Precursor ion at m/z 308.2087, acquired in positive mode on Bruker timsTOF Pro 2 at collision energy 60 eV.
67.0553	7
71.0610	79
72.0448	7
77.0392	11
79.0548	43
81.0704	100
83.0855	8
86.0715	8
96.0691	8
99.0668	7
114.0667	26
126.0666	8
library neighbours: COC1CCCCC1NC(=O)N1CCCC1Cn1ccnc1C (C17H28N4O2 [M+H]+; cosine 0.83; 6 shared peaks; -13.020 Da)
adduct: [M+H]+
neutral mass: 307.2008
formula: C15H25N5O2
groups: urea
smiles: CN(C)c1noc(CNC(=O)NC2CC2C2CCCCC2)n1
